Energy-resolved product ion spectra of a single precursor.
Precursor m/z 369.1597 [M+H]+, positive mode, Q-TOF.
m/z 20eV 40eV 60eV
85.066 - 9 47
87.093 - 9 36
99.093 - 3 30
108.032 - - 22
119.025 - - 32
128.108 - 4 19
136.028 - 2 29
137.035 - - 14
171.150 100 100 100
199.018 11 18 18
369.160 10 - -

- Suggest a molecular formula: C16H24N4O4S
- What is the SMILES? CS(=O)(=O)c1ccc(NC(=O)N2CCN(CC3CCCO3)CC2)cn1
